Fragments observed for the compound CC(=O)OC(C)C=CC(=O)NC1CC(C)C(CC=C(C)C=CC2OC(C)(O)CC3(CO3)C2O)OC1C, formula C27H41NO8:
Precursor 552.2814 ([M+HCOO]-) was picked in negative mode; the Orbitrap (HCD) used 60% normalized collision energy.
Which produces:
Abundant: 44.9977 [CHO2-] 59.0133 [C2H3O2-] 81.0339 [C5H5O-] 99.0445 [C5H7O2-] 111.0446 [C6H7O2-] | Less abundant: 71.0132 [C3H3O2-] 83.0496 [C5H7O-] 93.0339 [C6H5O-] 96.0210 [C5H4O2-] | Low abundance: 69.0340 [C4H5O-] 71.0500 [C4H7O-] 95.0134 [C5H3O2-] 96.0450 [C5H6NO-]
